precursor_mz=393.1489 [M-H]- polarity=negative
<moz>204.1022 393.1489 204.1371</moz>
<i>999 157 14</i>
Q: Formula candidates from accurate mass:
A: C19H26N2O5S (-0.2 ppm), C22H23ClN4O (+0.3 ppm), C16H28Cl2F4N2 (-1.0 ppm), C12H24ClFN10S (-4.3 ppm); 71 CHNOPSFCl formulas within 5 ppm
Q: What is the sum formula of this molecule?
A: C19H26N2O5S
Q: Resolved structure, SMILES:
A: O=C(O)c1ccccc1C1CCN(C(=O)NCC2CCCCS2(=O)=O)CC1
Q: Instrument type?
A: Orbitrap ID-X
Q: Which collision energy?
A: NCE 20%
